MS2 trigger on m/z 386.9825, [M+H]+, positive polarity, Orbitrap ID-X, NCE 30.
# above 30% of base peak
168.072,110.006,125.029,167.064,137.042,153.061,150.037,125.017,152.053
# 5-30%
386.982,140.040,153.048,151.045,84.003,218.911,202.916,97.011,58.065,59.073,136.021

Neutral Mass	385.9758
Precursor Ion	C14H16BrN2O2S2+
Fragments	168.072 C8H12N2S+; 167.064 C8H11N2S+; 153.061 C8H11NS+; 152.053 C8H10NS+; 150.037 C8H8NS+; 137.042 C8H9S+; 125.017 C5H5N2S+; 110.006 C5H4NS+
Formula	C14H15BrN2O2S2
Rdbe	8
Groups	sulfonamide; benzene ring; thiophene; aryl bromide
Smiles	CC(C)C(=NNS(=O)(=O)c1ccc(Br)cc1)c1cccs1
Name	4-bromo-N'-[2-methyl-1-(2-thienyl)propylidene]benzenesulfonohydrazide
